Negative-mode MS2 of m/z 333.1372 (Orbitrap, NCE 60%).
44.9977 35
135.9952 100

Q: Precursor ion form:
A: [M-H]-
Q: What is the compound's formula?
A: C18H23ClN2O2
Q: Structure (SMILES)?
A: CCC(CC)C1CC(NC(=O)c2ccc(C#N)c(Cl)c2)CCO1
